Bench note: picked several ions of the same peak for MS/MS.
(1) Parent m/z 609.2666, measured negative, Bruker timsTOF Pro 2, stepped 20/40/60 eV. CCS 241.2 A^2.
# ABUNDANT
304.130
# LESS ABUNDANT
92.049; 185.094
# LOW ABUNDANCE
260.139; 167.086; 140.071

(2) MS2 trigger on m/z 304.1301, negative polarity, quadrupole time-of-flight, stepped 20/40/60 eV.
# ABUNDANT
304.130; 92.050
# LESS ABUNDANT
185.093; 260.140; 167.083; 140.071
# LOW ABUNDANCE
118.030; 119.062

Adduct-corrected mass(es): 305.1369 from 609.2666 as [2M-H]-; 305.1374 from 304.1301 as [M-H]-.
What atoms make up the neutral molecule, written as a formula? C15H19N3O4. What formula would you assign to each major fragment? from the [2M-H]- precursor, 304.130 C15H18N3O4-; 260.139 C14H18N3O2-; 185.094 C8H13N2O3-; 92.049 C6H6N-. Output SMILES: O=C(O)CN1CCCCC(NC(=O)Cc2cccnc2)C1=O.
